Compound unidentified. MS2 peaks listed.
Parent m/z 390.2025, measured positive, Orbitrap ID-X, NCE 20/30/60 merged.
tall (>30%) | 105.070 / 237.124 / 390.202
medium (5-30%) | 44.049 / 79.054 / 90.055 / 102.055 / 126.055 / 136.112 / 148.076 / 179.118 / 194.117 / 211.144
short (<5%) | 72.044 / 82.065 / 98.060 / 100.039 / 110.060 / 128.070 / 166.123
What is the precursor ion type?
[M+H]+
What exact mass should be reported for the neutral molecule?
389.1951
What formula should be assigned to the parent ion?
C20H28N3O5+
Seeing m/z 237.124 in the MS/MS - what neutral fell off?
C8H11NO2
What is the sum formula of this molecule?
C20H27N3O5
Unsaturation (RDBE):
9
What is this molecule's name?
N-(2,3-dimethoxyphenyl)-4'-methyl-5'-oxo-8-azaspiro[bicyclo[3.2.1]octane-3,2'-morpholine]-8-carboxamide
Annotated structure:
COc1cccc(NC(=O)N2C3CCC2CC2(C3)CN(C)C(=O)CO2)c1OC
